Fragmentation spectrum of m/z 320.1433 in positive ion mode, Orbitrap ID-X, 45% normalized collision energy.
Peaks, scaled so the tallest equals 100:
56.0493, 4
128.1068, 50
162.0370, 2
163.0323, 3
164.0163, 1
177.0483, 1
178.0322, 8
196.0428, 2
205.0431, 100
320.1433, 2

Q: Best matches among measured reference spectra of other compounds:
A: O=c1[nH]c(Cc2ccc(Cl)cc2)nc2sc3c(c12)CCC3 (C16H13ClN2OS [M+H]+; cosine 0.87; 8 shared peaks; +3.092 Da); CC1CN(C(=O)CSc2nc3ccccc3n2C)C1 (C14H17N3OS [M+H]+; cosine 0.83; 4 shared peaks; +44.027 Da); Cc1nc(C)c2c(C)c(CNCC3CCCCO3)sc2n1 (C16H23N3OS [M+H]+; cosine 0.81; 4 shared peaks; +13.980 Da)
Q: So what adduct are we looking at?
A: [M+H]+
Q: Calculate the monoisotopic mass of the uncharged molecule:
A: 319.1354
Q: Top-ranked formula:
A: C16H21N3O2S
Q: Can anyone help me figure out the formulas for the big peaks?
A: 205.0431 C10H9N2OS+, 128.1068 C7H14NO+, 56.0493 C3H6N+
Q: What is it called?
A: 10-[(2,3-dimethylmorpholin-4-yl)methyl]-7-thia-9,11-diazatricyclo[6.4.0.0,2,6]dodeca-1(8),2(6),9-trien-12-one
Q: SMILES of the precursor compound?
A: CC1OCCN(Cc2nc3sc4c(c3c(=O)[nH]2)CCC4)C1C
